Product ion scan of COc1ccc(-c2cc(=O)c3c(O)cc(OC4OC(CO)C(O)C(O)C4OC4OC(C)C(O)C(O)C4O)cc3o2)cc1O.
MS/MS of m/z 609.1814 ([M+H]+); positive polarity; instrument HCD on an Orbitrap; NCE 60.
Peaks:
[258.0520,0.09]
[286.0471,0.85]
[301.0707,1.00]
